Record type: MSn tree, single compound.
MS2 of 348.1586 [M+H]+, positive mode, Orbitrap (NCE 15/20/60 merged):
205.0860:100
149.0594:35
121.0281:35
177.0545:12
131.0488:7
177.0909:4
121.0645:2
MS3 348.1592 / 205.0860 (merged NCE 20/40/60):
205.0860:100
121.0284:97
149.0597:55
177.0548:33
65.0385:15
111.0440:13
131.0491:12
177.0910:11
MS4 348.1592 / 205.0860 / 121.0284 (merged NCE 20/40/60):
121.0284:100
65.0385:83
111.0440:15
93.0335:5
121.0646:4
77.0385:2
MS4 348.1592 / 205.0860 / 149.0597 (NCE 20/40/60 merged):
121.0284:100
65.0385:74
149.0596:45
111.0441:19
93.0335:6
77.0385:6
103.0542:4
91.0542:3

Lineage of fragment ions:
C22H22NO3+, minus C10H9N gives C12H13O3+, minus C5H8O gives C7H5O2+
C22H22NO3+, minus C10H9N gives C12H13O3+, minus C3H4O gives C9H9O2+
Composition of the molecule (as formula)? C22H21NO3. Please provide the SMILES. c12ccccc1cccc2NC(=O)CCC(=O)c1ccc(OCC)cc1.
